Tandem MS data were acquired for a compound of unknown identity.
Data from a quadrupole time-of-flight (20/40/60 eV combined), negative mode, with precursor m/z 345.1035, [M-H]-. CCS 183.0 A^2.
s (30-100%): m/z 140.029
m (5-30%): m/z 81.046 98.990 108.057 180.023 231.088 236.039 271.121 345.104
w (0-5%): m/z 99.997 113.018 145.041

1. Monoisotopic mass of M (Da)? 346.1100
2. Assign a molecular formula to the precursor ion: C16H17N4O3S-
3. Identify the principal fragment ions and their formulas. 236.039 C11H10NO3S-, 180.023 C7H6N3OS-, 140.029 C5H6N3S-, 108.057 C5H6N3-
4. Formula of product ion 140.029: C5H6N3S-
5. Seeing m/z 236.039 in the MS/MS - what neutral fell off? C5H7N3
6. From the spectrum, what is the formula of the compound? C16H18N4O3S
7. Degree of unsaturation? 10
8. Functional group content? amide; thioether; benzene ring
9. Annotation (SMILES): C1CCOc2cc(NC(=O)CSc3nncn3CC=C)ccc2O1
